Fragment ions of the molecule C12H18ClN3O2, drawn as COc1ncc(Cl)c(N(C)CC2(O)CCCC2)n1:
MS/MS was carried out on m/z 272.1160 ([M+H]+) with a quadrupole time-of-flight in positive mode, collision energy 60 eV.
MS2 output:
dominant (> 30 %): 90.011	101.999 [C3H3ClN2+]	117.022 [C4H6ClN2+]	142.017 [C5H5ClN3+]	143.001 [C5H4ClN2O+]	174.044 [C6H9ClN3O+]
intermediate (5–30 %): 73.980	74.988	75.996	79.055 [C6H7+]	81.045 [C4H5N2+]	81.071 [C6H9+]	87.996	115.006 [C4H4ClN2+]	124.051 [C5H6N3O+]	126.993
